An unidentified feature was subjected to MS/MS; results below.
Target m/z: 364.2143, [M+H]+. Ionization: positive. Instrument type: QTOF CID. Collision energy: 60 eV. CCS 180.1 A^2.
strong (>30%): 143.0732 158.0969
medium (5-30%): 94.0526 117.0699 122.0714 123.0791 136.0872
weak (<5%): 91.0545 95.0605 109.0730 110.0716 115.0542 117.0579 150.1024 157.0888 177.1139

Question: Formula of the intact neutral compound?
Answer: C21H25N5O
Question: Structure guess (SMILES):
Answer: Cc1nccc(N2CCN(C(=O)C(C)c3cn(C)c4ccccc34)CC2)n1
